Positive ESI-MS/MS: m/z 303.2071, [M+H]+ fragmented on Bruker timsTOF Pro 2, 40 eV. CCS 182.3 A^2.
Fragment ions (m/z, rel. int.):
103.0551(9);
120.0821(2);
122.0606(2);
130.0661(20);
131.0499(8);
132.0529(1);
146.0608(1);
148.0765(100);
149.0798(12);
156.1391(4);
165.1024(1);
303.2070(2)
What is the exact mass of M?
302.1994
Name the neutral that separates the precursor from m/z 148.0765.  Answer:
C9H17NO
MolecularFormula:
C18H26N2O2
What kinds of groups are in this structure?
amide, pyridine
Proposed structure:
O=C(CCC1CCCCC1)NC1CCCc2[nH]c(=O)ccc21
Known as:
3-cyclohexyl-N-(2-oxo-1,2,5,6,7,8-hexahydroquinolin-5-yl)propanamide
